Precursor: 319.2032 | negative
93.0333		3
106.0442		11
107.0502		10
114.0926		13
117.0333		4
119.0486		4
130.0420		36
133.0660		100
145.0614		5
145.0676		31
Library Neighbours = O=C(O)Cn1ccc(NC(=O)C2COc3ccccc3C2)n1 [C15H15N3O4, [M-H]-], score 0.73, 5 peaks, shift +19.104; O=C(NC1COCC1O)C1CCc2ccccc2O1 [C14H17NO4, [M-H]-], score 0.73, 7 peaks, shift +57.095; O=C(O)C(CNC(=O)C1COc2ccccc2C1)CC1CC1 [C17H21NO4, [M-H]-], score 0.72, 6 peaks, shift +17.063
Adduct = [M-H]-
Formula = C18H28N2O3
Groups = alcohol; urea; benzene ring
Smiles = C(C)(C)N(CC(C)(C)O)C(=O)NCC1CCOc2ccccc21
Instrument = Bruker timsTOF Pro 2
Collision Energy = 60 eV
Ccs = 182.3
